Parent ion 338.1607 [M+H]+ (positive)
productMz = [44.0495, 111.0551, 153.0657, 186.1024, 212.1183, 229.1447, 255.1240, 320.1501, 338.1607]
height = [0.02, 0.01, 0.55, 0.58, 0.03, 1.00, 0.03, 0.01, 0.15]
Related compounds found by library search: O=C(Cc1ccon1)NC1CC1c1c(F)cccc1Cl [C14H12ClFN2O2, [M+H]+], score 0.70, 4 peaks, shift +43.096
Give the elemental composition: C18H19N5O2
Annotated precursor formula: C18H20N5O2+
Please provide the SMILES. N(CCn1nc(-c2ccccn2)cc1C1CC1)C(=O)c1cnoc1C
Instrument: Orbitrap ID-X
Energy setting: NCE 30
